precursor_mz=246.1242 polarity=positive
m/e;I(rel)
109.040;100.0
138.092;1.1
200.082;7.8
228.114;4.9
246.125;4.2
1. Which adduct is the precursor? [M+H]+
2. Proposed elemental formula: C13H15N3O2
3. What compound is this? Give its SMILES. CCOc1ccccc1NC(=O)c1cc(C)n[nH]1
4. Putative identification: N-(2-ethoxyphenyl)-3-methyl-1H-pyrazole-5-carboxamide
5. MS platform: Bruker timsTOF Pro 2
6. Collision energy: 20/40/60 eV combined
7. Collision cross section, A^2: 152.7
